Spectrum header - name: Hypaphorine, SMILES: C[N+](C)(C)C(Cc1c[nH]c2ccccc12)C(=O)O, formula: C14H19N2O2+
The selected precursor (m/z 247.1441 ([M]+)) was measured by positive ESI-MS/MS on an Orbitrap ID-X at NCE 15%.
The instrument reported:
60.0807 585 C3H10N+
146.0601 51
188.0708 999 C11H10NO2+
247.1446 103 C14H19N2O2+
